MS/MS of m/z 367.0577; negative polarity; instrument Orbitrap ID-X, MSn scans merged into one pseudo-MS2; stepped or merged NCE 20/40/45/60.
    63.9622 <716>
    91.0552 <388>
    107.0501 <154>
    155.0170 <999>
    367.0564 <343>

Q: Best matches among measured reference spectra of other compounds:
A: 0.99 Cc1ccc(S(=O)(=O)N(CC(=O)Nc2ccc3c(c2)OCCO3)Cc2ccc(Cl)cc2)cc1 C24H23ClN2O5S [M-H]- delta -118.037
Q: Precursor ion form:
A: [M-H]-
Q: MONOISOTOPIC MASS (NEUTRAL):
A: 368.0653
Q: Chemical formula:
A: C19H16N2O2S2
Q: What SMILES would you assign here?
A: Cc1ccc(S(=O)(=O)Nc2cc(-c3ccc(C#N)s3)ccc2C)cc1
